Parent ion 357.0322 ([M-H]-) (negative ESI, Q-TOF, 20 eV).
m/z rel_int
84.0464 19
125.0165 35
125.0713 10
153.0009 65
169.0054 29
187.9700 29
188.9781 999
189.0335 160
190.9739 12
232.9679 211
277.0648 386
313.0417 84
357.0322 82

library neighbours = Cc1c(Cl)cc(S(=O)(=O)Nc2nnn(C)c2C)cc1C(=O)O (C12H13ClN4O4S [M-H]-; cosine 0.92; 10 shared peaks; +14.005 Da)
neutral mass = 358.0390
formula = C14H15ClN2O5S
rdbe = 8
smiles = CCc1onc(C)c1NS(=O)(=O)c1cc(Cl)c(C)c(C(=O)O)c1
